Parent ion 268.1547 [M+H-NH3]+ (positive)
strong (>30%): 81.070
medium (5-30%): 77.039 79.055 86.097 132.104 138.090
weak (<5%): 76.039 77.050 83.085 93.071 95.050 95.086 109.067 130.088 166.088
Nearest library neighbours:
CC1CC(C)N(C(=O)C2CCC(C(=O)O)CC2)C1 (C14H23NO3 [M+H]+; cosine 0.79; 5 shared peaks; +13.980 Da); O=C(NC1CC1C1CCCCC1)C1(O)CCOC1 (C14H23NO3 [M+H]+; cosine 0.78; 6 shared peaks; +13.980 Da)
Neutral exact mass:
284.1736
Formula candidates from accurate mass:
C14H24N2O4 (+1.3 ppm), C9H25ClN6O2 (+4.3 ppm), C8H25N6O3P (+4.9 ppm); 14 CHNOPSFCl formulas within 10 ppm
Molecular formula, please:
C14H24N2O4
Unsaturation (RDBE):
4
Give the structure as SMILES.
CC(C)CN(CC(N)=O)C(=O)C1CCCC(C(=O)O)C1
Instrument:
Bruker timsTOF Pro 2
Energy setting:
40 eV
CCS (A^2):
158.8
